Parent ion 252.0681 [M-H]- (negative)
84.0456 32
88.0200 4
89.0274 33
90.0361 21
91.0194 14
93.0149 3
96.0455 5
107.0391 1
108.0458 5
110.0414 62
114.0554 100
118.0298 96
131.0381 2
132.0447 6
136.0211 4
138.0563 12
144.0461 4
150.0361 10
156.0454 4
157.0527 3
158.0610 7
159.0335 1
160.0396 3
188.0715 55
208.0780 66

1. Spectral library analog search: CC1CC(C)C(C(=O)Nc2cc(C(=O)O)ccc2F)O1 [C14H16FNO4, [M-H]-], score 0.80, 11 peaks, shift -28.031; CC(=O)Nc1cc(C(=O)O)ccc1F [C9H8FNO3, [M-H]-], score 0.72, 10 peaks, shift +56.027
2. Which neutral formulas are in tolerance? C12H12FNO4 (+1.3 ppm), C7H13ClFN5O2 (+4.7 ppm), C7H12F5NO3 (+6.5 ppm), C7H15N3O5S (+8.4 ppm), C10H9F2N5O (-8.5 ppm); 20 CHNOPSFCl formulas within 10 ppm
3. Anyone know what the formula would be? C12H12FNO4
4. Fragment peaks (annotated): 208.0780 C11H11FNO2-; 118.0298 C7H4NO-; 114.0554 C5H8NO2-
5. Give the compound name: 4-fluoro-3-[(2S)-oxolane-2-amido]benzoic acid
6. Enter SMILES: O=C(O)c1ccc(F)c(NC(=O)C2CCCO2)c1
7. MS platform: Bruker timsTOF Pro 2
8. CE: 40 eV
9. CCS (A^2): 161.8
